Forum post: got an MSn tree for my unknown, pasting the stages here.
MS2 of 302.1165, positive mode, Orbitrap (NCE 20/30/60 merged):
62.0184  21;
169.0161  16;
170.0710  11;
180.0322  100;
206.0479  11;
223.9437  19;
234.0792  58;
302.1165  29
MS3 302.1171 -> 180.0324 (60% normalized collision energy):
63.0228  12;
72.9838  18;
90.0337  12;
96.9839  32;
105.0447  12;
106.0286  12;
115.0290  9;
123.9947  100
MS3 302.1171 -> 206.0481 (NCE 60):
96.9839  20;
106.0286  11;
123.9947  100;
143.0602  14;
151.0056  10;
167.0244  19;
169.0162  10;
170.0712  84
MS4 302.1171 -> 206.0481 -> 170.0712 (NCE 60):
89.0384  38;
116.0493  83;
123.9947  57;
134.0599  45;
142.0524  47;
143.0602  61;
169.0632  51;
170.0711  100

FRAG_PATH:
C15H17ClN5+ -(C7H10N2)-> C8H7ClN3+
C15H17ClN5+ -(C5H8N2)-> C10H9ClN3+ -(ClH)-> C10H8N3+
What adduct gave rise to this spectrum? [M+H]+. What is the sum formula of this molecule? C15H16ClN5. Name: 5-chloro-6-[4-(1H-imidazol-1-yl)piperidin-1-yl]-2-methylpyridine-3-carbonitrile. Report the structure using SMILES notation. Cc1nc(N2CCC(n3ccnc3)CC2)c(Cl)cc1C#N.
